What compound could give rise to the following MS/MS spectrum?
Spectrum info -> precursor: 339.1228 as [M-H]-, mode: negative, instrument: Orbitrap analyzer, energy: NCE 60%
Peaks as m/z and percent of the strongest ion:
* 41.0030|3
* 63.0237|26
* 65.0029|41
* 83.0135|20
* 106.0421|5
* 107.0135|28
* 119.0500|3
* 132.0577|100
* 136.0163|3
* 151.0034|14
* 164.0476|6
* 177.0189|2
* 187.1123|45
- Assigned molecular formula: C20H20O5
- Predicted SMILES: CC(C)=CCc1cc(C2CC(=O)c3c(O)cc(O)cc3O2)ccc1O
- So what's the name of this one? Licoflavanone
- Which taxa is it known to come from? Glycyrrhiza glabra, Glycyrrhiza uralensis, among others
